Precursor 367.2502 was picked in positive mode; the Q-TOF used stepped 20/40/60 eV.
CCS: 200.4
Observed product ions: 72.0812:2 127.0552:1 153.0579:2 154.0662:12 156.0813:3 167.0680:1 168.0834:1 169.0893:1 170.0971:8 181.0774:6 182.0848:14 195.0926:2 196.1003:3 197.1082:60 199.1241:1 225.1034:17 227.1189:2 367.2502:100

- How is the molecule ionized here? [M+H]+
- Neutral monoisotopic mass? 366.2420
- Which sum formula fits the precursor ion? C22H31N4O+
- Which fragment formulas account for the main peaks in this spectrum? 225.1034 C14H13N2O+, 197.1082 C13H13N2+, 196.1003 C13H12N2+, 182.0848 C12H10N2+, 181.0774 C12H9N2+, 154.0662 C11H8N+
- To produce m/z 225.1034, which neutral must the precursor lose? C8H18N2
- Which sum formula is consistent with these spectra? C22H30N4O
- Annotated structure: C1(CN(C)CC)CCN(C(=O)c2cncc(-c3ccc(N(C)C)cc3)c2)C1
